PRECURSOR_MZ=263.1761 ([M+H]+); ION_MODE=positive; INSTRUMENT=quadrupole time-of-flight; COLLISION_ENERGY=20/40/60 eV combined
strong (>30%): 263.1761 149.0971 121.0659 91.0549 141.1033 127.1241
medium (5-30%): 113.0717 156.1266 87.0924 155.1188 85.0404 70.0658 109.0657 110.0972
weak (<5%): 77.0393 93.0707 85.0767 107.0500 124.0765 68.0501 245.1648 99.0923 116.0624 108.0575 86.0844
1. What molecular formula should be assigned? C15H22N2O2
2. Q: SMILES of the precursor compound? C1CN(C(=O)C(CC)Oc2cccc(C)c2)CC1N
3. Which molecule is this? 1-[(3S)-3-aminopyrrolidin-1-yl]-2-(3-methylphenoxy)butan-1-one
